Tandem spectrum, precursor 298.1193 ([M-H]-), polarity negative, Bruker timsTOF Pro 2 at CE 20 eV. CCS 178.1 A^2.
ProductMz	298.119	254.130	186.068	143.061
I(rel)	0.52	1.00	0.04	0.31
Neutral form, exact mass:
299.1270
Possible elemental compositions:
C16H17N3O3 (-1.4 ppm), C11H17F4N3O2 (+3.0 ppm), C11H26ClN3S2 (+3.0 ppm), C13H24ClF2NS (-6.8 ppm), C14H16F3N3O (+6.8 ppm); 31 CHNOPSFCl formulas within 10 ppm
Assigned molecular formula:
C16H17N3O3
Which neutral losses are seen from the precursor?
CO2 (carbon dioxide) to 254.130
Rings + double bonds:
10
Annotation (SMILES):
OC(=O)C1CCCN(C(=O)c2cncn2-c2ccccc2)C1
